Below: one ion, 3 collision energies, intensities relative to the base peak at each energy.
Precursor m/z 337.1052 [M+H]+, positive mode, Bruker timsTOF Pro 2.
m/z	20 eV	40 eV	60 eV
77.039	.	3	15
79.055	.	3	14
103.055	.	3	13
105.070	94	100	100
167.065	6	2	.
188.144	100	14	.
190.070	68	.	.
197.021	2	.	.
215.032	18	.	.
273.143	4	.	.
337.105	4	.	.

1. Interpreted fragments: 215.032 C8H11N2OS2+, 190.070 C11H12NS+, 105.070 C8H9+, 103.055 C8H7+, 79.055 C6H7+, 77.039 C6H5+
2. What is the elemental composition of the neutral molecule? C16H20N2O2S2
3. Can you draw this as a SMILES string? Cc1ccccc1CS(=O)(=O)N1CCCCC1c1nccs1
